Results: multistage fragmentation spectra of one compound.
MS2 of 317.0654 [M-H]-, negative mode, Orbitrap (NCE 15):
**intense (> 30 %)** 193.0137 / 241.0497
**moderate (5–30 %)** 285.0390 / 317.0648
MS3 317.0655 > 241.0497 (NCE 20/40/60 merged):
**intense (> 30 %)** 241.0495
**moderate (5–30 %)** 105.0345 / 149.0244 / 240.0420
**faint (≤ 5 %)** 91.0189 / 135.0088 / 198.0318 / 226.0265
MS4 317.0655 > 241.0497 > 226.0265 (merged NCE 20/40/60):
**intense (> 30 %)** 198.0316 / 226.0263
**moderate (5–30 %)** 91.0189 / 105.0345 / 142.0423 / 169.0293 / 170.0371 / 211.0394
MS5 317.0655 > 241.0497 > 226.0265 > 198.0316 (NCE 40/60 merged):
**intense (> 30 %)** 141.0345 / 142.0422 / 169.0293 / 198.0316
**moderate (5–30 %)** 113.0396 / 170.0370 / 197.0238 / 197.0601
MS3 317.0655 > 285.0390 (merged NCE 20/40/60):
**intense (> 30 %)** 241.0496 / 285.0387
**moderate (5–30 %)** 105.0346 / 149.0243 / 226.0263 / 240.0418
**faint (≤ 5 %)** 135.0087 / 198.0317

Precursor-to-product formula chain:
C16H13O7- -(C2H4O3)-> C14H9O4- -(CH3)-> C13H6O4- -(CO)-> C12H6O3-
C16H13O7- -(CH4O)-> C15H9O6-
{"formula": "C16H14O7", "smiles": "c1(C(=O)OC)cc(O)cc(O)c1C(=O)c1c(O)cc(C)cc1O", "name": "methyl 2-(2,6-dihydroxy-4-methylbenzoyl)-3,5-dihydroxybenzoate"}
